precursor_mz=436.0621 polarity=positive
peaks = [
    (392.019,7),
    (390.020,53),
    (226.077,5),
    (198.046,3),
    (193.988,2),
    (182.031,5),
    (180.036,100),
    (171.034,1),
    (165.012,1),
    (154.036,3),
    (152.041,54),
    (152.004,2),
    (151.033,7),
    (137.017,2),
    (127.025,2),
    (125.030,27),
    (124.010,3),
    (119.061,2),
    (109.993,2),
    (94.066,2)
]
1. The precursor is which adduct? [M+H]+
2. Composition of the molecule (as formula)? C16H16F3N3O4S2
3. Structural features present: ester; sulfonamide; pyridine; thiazole; trifluoromethyl
4. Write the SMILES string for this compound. CCOC(=O)c1nc2c(s1)N(S(=O)(=O)c1ccc(C(F)(F)F)nc1)CCCC2
5. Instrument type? Bruker timsTOF Pro 2
6. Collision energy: 40 eV
7. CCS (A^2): 194.1
